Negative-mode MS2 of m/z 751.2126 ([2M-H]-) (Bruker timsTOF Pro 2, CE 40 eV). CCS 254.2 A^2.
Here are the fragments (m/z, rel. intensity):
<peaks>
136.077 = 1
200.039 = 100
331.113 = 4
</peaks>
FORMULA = C18H20N2O5S
PRECURSOR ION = C36H39N4O10S2-
FRAGMENTS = 200.039 C8H10NO3S-
SMILES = CC(C)Oc1ccc(S(=O)(=O)N2CCC(C(=O)O)c3ccccc32)cn1
